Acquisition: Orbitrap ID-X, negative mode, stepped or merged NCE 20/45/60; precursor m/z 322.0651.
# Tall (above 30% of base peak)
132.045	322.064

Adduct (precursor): [M-H]-
Computed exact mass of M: 323.0728
Empirical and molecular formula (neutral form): C17H13N3O2S
Top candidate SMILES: Cc1ccc2nc(NC(=O)c3cc4nc(C)ccc4o3)sc2c1
